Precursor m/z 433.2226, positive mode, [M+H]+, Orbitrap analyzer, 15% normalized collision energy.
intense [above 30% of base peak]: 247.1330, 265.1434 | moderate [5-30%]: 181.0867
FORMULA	C24H32O7
PRECURSOR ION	C24H33O7+
FRAGMENTS	265.1434 C15H21O4+; 247.1330 C15H19O3+; 181.0867 C10H13O3+
NP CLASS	Shikimates and Phenylpropanoids / Lignans
NAME	(2R,3R,4R,5R)-3,4-dimethyl-2,5-bis(3,4,5-trimethoxyphenyl)oxolane
SMILES	COc1cc(C2OC(c3cc(OC)c(OC)c(OC)c3)C(C)C2C)cc(OC)c1OC
REPORTED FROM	Virola surinamensis, Piper solmsianum, Beilschmiedia tsangii, Licaria aurea
